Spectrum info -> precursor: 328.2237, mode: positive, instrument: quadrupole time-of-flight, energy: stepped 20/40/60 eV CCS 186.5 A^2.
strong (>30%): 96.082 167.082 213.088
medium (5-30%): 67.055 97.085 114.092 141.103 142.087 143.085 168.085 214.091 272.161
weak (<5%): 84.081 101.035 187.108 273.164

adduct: [M+H]+
neutral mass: 327.2158
precursor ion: C16H30N3O4+
fragments: 272.161 C12H22N3O4+, 213.088 C9H13N2O4+, 167.082 C8H11N2O2+, 142.087 C7H12NO2+, 141.103 C7H13N2O+, 114.092 C6H12NO+, 96.082 C6H10N+, 67.055 C5H7+
neutral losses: C4H8 (butene) to 272.161
formula: C16H29N3O4
rdbe: 4
groups: ester; amide; imide; secondary amine; urea
smiles: CC(C)(C)OC(=O)C1(NCC(=O)NC(=O)NCCC)CCCC1
